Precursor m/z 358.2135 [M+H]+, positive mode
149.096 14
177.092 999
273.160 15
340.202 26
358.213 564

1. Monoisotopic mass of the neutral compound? 357.2052
2. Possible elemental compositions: C18H32NO4P (-1.9 ppm), C11H29FN7O3P (+2.4 ppm), C20H27N3O3 (+2.7 ppm); 41 CHNOPSFCl formulas within 10 ppm
3. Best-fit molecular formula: C20H27N3O3
4. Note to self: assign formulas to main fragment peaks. 177.092 C11H13O2+
5. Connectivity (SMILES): CCn1ccnc1C1OCCC1NCc1cc(OC)cc2c1OC(C)C2
6. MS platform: Bruker timsTOF Pro 2
7. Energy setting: 20 eV
8. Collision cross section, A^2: 184.2
